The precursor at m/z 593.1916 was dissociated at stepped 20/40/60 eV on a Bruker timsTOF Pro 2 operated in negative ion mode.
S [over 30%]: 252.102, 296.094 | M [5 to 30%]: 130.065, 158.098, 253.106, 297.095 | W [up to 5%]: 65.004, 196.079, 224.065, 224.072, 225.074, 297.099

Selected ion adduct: [2M-H]-. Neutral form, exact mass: 297.1001. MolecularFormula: C17H15NO4. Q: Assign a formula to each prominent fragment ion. 296.094 C17H14NO4-, 252.102 C16H14NO2-, 224.072 C14H10NO2-, 158.098 C11H12N-, 130.065 C9H8N-. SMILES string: O=C(O)c1coc(C(=O)N2CC3(CCC3)c3ccccc32)c1.
